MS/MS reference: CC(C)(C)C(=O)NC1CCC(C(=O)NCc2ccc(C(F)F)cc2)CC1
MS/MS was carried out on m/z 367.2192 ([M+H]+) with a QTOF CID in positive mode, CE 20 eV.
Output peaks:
Ion at 347.213, int. 100 C20H28FN2O2+ / Ion at 138.072, int. 72 C8H9FN+
Ion at 182.154, int. 60 C11H20NO+ / Ion at 266.136, int. 54 C15H18F2NO+
Ion at 210.149, int. 41 C12H20NO2+ / Ion at 367.219, int. 36 C20H29F2N2O2+
Ion at 265.152, int. 13 C15H19F2N2+ / Ion at 126.092, int. 13 C7H12NO+
Ion at 141.052, int. 7 C8H7F2+ / Ion at 246.129, int. 7 C15H17FNO+
Ion at 327.208, int. 4 C20H27N2O2+ / Ion at 102.092, int. 4 C5H12NO+
